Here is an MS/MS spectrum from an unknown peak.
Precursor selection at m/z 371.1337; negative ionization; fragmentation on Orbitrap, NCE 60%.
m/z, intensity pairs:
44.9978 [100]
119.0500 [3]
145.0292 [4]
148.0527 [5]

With [M+HCOO]- as the ion type, we get M = 371.1337 - 44.9982 = 326.1355.
Entry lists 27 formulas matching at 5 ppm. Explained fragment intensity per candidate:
C13H14N10O +0.9 ppm, 100%
C13H22N6S2 +2.3 ppm, 100%
C16H22O7 -3.2 ppm, 100%
Parsimony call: C16H22O7 (-3.2 ppm, RDBE 6) beats C13H14N10O, which covers the fragments equally but needs more heteroatom kinds.
Consistent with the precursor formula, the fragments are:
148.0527 C9H8O2-, loss of C8H15O7
145.0292 C9H5O2-, loss of C8H18O7
119.0500 C8H7O-, loss of C9H16O8
44.9978 CHO2-, loss of C16H22O7
Q: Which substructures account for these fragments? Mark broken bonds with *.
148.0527 *Oc1ccc(CC=C)cc1O*
145.0292 *Oc1ccc(CC=C)cc1O*
119.0500 *Cc1ccc(*)c(OC)c1
It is Eugenyl glucoside, C16H22O7; SMILES string C=CCc1ccc(OC2OC(CO)C(O)C(O)C2O)c(OC)c1.
NP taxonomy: Shikimates and Phenylpropanoids; Phenylpropanoids (C6-C3); Cinnamic acids and derivatives
